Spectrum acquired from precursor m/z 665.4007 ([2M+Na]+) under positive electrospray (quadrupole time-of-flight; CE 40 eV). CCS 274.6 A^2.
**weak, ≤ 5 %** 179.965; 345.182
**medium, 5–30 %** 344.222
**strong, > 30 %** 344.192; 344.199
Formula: C17H27N3O3
